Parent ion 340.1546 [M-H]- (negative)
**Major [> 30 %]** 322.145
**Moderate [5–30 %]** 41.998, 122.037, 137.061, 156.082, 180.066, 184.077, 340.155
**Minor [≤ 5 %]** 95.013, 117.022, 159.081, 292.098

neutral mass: 341.1627
candidate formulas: C14H32NO2PS2 (+2.0 ppm), C20H23NO4 (-2.4 ppm), C12H25ClFN5O3 (-3.3 ppm); 21 CHNOPSFCl formulas within 5 ppm
formula: C20H23NO4
fragments: 322.145 C20H20NO3-; 292.098 C18H14NO3-; 184.077 C12H10NO-; 180.066 C9H10NO3-; 156.082 C11H10N-; 137.061 C8H9O2-; 122.037 C7H6O2-; 41.998 CNO-
diagnostic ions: 41.998 = cyanate
smiles: COc1cc(OC)cc(C(=O)NCC2(O)CCc3ccccc3C2)c1
instrument: Orbitrap ID-X, MSn scans merged into one pseudo-MS2
collision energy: stepped or merged NCE 20/30/40/60
